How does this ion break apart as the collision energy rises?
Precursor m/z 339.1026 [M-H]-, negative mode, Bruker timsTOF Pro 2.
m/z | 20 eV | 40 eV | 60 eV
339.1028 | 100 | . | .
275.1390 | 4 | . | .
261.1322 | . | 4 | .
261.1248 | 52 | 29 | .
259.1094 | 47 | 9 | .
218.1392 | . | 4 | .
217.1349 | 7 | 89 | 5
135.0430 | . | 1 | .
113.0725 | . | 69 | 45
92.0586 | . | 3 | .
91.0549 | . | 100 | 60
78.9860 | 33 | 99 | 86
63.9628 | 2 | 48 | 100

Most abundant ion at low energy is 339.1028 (C15H19N2O5S-); at high energy it is 63.9628 (O2S-).
Elemental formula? C15H20N2O5S
Canonical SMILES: C(CNC(=O)C1CCCN1S(C)(=O)=O)c1cccc(C(=O)O)c1
